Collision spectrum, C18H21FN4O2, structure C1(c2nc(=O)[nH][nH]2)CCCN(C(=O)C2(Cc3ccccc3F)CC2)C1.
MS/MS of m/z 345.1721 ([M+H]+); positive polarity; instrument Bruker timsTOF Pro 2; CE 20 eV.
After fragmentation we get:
strong (over 30%): m/z 177.071 / 345.173
medium (5 to 30%): m/z 149.077
Collision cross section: 172.2
